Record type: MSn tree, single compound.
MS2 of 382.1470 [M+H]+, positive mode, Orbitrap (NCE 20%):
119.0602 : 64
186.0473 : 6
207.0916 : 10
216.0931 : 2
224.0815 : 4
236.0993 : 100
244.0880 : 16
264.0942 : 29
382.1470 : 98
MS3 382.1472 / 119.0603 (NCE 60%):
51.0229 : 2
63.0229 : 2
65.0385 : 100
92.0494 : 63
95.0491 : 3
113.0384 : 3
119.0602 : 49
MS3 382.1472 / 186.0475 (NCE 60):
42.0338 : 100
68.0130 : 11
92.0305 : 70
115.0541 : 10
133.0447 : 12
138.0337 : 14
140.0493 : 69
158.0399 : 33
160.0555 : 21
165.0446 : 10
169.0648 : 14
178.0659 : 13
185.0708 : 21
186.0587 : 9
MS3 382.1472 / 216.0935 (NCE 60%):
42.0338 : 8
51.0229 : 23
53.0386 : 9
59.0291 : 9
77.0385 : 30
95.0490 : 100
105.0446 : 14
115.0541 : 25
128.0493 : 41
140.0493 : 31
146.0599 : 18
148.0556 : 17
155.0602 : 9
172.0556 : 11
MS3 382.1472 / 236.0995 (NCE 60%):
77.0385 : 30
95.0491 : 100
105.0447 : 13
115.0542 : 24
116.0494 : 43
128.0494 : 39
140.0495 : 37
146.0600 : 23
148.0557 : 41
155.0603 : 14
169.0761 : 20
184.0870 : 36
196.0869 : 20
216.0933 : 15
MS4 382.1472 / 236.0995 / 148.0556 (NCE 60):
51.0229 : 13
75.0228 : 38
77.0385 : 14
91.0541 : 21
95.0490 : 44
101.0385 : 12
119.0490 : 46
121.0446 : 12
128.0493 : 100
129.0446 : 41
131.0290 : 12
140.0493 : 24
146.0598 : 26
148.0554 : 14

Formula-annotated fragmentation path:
C20H18F2N5O+, minus C13H11F2N3O gives C7H7N2+
C20H18F2N5O+, minus C13H12N2 gives C7H6F2N3O+
C20H18F2N5O+, minus C8H7FN2O gives C12H11FN3+
C20H18F2N5O+, minus C8H6N2O gives C12H12F2N3+
Assigned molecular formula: C20H17F2N5O. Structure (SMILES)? Cn1ncc(NC(=O)C(c2ccccc2)n2cnc3ccccc32)c1C(F)F.
